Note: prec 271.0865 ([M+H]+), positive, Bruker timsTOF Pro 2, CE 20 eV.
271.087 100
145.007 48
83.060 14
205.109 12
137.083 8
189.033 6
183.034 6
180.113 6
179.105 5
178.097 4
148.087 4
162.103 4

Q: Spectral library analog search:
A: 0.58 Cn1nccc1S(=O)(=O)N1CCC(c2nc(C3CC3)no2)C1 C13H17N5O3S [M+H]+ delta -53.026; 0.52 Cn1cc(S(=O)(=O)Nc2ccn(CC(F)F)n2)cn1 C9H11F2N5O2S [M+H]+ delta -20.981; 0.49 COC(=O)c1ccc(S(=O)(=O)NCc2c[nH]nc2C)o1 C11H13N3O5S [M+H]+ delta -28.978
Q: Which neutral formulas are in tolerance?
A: C10H12ClFN6 (-1.4 ppm), C10H20ClO4P (+1.7 ppm), C10H14N4O3S (+2.1 ppm), C9H18O7S (+7.0 ppm), C11H15N2O4P (+8.4 ppm); 30 CHNOPSFCl formulas within 10 ppm
Q: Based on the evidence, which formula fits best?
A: C10H14N4O3S
Q: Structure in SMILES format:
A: CC(C)c1cc(NS(=O)(=O)c2cnn(C)c2)no1
Q: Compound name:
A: 1-methyl-N-[5-(propan-2-yl)-1,2-oxazol-3-yl]-1H-pyrazole-4-sulfonamide
